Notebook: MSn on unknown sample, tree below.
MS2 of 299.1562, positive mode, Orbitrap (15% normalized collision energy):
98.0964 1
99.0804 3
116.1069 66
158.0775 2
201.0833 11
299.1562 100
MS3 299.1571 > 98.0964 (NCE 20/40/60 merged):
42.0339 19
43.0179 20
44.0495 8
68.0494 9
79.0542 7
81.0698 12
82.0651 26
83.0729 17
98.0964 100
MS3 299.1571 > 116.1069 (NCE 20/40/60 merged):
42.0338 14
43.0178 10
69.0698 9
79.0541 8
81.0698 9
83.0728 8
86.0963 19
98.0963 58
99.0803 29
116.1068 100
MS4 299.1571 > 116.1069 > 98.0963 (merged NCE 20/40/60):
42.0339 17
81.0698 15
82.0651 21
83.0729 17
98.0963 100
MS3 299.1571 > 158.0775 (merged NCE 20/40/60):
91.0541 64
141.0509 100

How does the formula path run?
C15H21F2N2O2+ -(C9H9F2NO2)-> C6H12N+
C15H21F2N2O2+ -(C9H7F2NO)-> C6H14NO+ -(H2O)-> C6H12N+
C15H21F2N2O2+ -(C7H11NO2)-> C8H10F2N+
Question: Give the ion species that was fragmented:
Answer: [M+H]+
Question: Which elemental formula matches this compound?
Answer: C15H20F2N2O2
Question: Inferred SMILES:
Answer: CC1(C)OCCC1NC(=O)NCc1ccc(C(F)F)cc1
